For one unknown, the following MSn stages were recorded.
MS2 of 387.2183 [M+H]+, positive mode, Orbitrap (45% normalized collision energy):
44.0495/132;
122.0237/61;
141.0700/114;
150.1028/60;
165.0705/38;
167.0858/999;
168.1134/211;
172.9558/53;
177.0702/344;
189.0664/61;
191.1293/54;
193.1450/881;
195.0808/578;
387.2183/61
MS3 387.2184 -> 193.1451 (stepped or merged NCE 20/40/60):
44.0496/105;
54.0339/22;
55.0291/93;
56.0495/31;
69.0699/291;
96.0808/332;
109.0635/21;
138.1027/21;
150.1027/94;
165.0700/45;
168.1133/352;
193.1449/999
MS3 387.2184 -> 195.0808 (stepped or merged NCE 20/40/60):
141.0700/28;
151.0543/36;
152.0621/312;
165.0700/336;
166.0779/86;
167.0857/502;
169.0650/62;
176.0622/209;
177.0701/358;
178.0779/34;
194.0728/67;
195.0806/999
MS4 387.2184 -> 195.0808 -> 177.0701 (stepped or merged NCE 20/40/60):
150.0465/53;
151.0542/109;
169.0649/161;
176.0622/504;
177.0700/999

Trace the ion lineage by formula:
C24H27N4O+ -(C14H10O)-> C10H17N4+
C24H27N4O+ -(C10H16N4)-> C14H11O+ -(H2O)-> C14H9+
{"formula": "C24H26N4O", "smiles": "O=C(C1CC1c1ccc2ccccc2c1)N1CCn2c(nnc2C2CCCC2)C1"}
